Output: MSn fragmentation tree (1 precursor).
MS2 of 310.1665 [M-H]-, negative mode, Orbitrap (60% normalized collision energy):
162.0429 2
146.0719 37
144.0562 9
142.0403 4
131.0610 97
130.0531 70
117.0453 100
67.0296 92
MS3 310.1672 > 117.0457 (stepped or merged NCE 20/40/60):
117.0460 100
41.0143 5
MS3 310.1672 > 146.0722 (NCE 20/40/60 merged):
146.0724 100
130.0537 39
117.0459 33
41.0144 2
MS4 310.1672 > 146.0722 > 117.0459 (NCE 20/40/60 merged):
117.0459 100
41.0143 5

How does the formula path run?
C17H20N5O- -(C10H15N3O)-> C7H5N2-
C17H20N5O- -(C9H12N2O)-> C8H8N3- -(CH3N)-> C7H5N2-
{"formula": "C17H21N5O", "smiles": "OC1CC(Cn2cccn2)CC1NCc1cccc2cn[nH]c12", "name": "rac-(1R,2R)-2-{[(1H-indazol-7-yl)methyl]amino}-4-[(1H-pyrazol-1-yl)methyl]cyclopentan-1-ol"}
